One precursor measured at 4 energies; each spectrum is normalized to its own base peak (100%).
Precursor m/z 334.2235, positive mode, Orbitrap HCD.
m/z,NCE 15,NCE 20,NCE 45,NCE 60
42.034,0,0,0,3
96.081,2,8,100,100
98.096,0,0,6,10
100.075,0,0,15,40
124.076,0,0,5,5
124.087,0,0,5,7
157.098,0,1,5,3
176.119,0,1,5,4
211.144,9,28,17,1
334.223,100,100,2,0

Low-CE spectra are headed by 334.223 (C17H28N5O2+); high-CE spectra are headed by 96.081 (C6H10N+).
Adduct: [M+H]+
Formula: C17H27N5O2
Smiles: C1CC(N(C)c2cc(C)ncn2)CCN1CC(=O)N1CCOCC1
